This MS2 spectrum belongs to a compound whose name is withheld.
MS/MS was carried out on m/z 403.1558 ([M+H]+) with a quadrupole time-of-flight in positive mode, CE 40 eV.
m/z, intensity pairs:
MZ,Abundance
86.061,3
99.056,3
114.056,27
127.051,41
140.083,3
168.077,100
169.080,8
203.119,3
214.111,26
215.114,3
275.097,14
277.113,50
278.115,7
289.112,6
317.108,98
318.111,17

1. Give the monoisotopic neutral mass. 402.1474
2. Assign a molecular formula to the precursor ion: C18H23N6O3S+
3. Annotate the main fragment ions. 317.108 C15H17N4O2S+, 289.112 C14H17N4OS+, 277.113 C13H17N4OS+, 275.097 C13H15N4OS+, 127.051 C5H7N2O2+, 114.056 C5H8NO2+, 86.061 C4H8NO+
4. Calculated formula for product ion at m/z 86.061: C4H8NO+
5. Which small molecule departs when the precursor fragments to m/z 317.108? C3H6N2O
6. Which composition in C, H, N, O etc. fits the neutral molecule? C18H22N6O3S
7. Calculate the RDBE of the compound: 11
8. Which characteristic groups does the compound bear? amide; imide; urea; thioether; benzene ring; morpholine
9. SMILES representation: Cc1ccccc1-n1c(SCC(=O)N2CCNC2=O)nnc1N1CCOCC1
